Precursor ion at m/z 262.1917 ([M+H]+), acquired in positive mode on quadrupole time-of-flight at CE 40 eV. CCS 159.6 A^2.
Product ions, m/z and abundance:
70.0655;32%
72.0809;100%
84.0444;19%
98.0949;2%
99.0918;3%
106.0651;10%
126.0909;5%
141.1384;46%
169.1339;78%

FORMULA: C15H23N3O
SMILES: CC(C)N1CCC(N(C)CCc2ccccn2)C1=O
NAME: 3-{methyl[2-(pyridin-2-yl)ethyl]amino}-1-(propan-2-yl)pyrrolidin-2-one
